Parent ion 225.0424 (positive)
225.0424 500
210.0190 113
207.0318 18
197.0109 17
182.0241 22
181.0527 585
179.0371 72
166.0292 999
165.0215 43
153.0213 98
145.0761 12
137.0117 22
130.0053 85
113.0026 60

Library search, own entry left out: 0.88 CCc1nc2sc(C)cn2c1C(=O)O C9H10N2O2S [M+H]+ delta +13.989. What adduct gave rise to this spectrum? [M+H]+. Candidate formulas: C9H9N2O3P (+0.2 ppm), C10H9ClN2O2 (-0.6 ppm), C8H13FO2S2 (+4.6 ppm); 9 CHNOPSFCl formulas within 5 ppm. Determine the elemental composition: C10H9ClN2O2. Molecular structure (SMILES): CCc1nc2ccc(Cl)cn2c1C(=O)O. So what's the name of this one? 6-chloro-2-ethylimidazo[1,2-a]pyridine-3-carboxylic acid. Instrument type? Orbitrap ID-X. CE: 45% (normalized).
